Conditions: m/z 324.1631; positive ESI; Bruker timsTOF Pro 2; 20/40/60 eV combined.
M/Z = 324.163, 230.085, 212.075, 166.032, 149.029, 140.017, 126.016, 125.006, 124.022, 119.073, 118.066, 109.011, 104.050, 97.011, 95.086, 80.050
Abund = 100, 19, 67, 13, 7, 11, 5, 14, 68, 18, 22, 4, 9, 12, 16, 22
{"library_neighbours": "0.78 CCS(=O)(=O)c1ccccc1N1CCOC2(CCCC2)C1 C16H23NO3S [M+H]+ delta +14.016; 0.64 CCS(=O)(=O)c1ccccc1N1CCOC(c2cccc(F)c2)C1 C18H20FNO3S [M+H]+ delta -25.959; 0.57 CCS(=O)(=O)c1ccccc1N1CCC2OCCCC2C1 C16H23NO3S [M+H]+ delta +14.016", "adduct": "[M+H]+", "neutral_mass": "323.1555", "candidate_formulas": "C17H25NO3S (+1.0 ppm), C11H26N5O2PS (+4.1 ppm), C14H23F2NO5 (+4.3 ppm), C17H22FNO4 (+7.9 ppm), C13H21N7OS (+9.3 ppm); 27 CHNOPSFCl formulas within 10 ppm", "formula": "C17H25NO3S", "rdbe": "6", "groups": "sulfone; aniline nitrogen; benzene ring", "smiles": "CCS(=O)(=O)c1ccccc1N1CCOCC2(CCCC2)C1"}
